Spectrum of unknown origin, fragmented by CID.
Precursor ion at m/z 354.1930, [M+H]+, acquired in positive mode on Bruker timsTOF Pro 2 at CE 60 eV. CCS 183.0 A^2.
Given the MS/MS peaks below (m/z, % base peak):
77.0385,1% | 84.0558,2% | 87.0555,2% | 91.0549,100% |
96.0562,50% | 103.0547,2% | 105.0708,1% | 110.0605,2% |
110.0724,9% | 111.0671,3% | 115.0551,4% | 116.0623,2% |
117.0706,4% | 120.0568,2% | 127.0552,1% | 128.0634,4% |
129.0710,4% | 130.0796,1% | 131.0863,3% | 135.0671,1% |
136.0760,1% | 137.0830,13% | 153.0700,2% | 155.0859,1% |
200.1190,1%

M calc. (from [M+H]+): 354.1930 - 1.0073 = 353.1857 Da
Elemental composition C19H23N5O2 (+1.6 ppm, RDBE 11), picked from 35 formulas within 10 ppm.
Here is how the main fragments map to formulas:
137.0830 C6H9N4+, loss of C13H15NO2
129.0710 C10H9+, loss of C9H15N5O2
128.0634 C10H8+, loss of C9H16N5O2
115.0551 C9H7+, loss of C10H17N5O2
110.0724 C5H8N3+, loss of C14H16N2O2
96.0562 C4H6N3+, loss of C15H18N2O2
91.0549 C7H7+, loss of C12H17N5O2; benzyl/tropylium
We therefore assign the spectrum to Cc1nnc2n1CC(C(N)=O)N(C(=O)CC1CC(c3ccccc3)C1)C2, a compound of formula C19H23N5O2.
